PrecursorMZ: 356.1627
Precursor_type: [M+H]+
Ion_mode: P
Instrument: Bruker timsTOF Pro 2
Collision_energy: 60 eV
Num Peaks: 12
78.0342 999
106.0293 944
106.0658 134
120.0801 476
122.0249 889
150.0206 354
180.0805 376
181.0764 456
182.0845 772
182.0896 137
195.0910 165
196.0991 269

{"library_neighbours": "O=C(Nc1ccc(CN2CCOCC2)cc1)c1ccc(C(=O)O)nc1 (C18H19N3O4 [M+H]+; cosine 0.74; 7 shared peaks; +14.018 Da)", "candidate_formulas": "C12H21N9O2S (+4.3 ppm), C16H31ClFNS2 (-4.6 ppm), C19H21N3O4 (+6.2 ppm), C11H25N5O6S (+8.1 ppm), C13H24ClF2N5O2 (-9.1 ppm); 56 CHNOPSFCl formulas within 10 ppm", "formula": "C19H21N3O4", "precursor_ion": "C19H22N3O4+", "smiles": "C1COCCN1Cc1ccc(C)c(NC(=O)c2ccc(C(=O)O)nc2)c1"}
